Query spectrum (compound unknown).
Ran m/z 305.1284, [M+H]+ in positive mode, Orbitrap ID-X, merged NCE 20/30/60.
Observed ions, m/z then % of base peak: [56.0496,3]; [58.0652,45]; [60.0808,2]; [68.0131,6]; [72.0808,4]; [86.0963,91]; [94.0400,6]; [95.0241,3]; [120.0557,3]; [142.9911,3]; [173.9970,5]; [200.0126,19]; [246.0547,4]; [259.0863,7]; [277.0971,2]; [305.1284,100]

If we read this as [M+H]+, the neutral should be 305.1284 - 1.0073 = 304.1211 Da.
Even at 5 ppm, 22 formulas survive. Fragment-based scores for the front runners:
C9H14F2N8O2 +1.1 ppm, 87%
C11H20N4O4S +2.0 ppm, 100%
C9H22F2N4OS2 +2.7 ppm, 90%
C9H22FN2O6P +3.9 ppm, 91%
C12H13FN8O +4.9 ppm, 96%
Under C11H20N4O4S, m/z 173.9970 reads as C4H4N3O3S+; under C12H13FN8O it has no valid formula.
Looks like C11H20N4O4S is the answer: fragments fit, +2.0 ppm, RDBE 4.
Fragment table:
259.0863 C9H15N4O3S+, loss of ethanol (C2H6O)
200.0126 C6H6N3O3S+, loss of C5H15NO
173.9970 C4H4N3O3S+, loss of C7H17NO
86.0963 C5H12N+, loss of C6H9N3O4S
58.0652 C3H8N+, loss of C8H13N3O4S
Likely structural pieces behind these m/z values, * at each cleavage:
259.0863 *C(=O)c1cn[nH]c1S(=O)(=O)NCCN(C)CC
200.0126 *CCNS(=O)(=O)c1[nH]ncc1C(*)=O
173.9970 *NS(=O)(=O)c1[nH]ncc1C(*)=O
86.0963 *CCN(C)CC
So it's CCOC(=O)c1cn[nH]c1S(=O)(=O)NCCN(C)CC, which fits C11H20N4O4S.
